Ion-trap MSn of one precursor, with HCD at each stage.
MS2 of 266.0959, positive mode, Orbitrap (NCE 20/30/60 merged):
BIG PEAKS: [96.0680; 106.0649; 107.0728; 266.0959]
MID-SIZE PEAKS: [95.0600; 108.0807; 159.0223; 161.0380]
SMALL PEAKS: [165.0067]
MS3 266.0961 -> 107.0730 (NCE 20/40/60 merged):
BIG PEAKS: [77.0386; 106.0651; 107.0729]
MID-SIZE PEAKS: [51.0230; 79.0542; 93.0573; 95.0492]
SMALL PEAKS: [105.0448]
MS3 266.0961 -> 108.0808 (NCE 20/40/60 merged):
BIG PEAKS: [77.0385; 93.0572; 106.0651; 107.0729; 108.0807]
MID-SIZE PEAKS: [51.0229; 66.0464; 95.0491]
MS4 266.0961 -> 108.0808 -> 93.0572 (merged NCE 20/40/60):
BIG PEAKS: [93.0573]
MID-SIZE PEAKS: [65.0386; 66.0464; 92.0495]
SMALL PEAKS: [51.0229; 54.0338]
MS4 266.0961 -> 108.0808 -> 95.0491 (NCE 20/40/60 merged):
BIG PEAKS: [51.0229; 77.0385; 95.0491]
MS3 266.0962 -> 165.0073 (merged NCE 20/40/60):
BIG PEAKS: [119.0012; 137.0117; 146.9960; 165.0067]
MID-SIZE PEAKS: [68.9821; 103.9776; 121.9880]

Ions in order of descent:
C12H16N3O2S+ -(C5H7N2O2S)-> C7H9N+
C12H16N3O2S+ -(C5H6N2O2S)-> C7H10N+ -(CH3)-> C6H7N+
Q: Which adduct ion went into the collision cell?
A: [M+H]+
Q: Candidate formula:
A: C12H15N3O2S
Q: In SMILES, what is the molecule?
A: Cc1n[nH]c(C)c1S(=O)(=O)N(C)c1ccccc1
